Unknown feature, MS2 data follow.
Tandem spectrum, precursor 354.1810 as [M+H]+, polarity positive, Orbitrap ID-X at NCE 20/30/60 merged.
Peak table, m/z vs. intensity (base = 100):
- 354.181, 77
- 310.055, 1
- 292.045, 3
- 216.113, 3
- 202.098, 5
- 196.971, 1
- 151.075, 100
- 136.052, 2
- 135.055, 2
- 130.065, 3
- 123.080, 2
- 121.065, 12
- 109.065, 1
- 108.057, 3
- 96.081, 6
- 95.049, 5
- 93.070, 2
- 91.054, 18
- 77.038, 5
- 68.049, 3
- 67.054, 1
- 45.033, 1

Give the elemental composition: C20H23N3O3
Q: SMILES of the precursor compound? COc1cc(CN2CCN(c3nc4ccccc4o3)CC2)cc(OC)c1
